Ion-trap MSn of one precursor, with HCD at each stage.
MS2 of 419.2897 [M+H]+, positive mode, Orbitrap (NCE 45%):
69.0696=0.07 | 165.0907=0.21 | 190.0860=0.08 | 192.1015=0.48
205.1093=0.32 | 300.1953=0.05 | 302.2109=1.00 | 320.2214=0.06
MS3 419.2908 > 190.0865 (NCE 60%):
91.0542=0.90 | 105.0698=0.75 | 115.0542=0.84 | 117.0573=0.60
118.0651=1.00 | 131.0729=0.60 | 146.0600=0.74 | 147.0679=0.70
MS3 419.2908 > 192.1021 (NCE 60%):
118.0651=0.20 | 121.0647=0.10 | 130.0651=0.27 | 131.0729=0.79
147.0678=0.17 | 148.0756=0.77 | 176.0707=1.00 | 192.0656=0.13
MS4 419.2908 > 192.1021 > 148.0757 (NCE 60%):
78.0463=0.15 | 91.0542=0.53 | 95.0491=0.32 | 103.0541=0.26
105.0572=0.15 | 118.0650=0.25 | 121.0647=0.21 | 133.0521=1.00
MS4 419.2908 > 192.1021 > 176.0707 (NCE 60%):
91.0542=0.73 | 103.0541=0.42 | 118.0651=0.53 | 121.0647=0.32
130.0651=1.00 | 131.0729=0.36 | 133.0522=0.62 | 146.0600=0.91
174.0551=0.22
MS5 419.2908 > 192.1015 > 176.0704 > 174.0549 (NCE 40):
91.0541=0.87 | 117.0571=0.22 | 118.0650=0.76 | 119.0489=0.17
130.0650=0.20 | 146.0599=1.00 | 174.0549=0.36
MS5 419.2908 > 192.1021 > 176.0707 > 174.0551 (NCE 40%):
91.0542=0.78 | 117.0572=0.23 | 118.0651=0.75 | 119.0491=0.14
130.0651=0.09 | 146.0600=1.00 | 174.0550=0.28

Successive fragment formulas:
C24H39N2O4+ -(C13H27NO2)-> C11H12NO2+
C24H39N2O4+ -(C13H25NO2)-> C11H14NO2+ -(C2H4O)-> C9H10NO+
C24H39N2O4+ -(C13H25NO2)-> C11H14NO2+ -(CH4)-> C10H10NO2+ -(H2)-> C10H8NO2+
C24H39N2O4+ -(C13H25NO2)-> C11H14NO2+ -(CH4)-> C10H10NO2+ -(H2)-> C10H8NO2+
formula: C24H38N2O4
smiles: O=C(OC1CC2c3cc(OC)c(OC)cc3CCN2CC1CC(C)C)C(N)C(C)C
name: Valbenazine
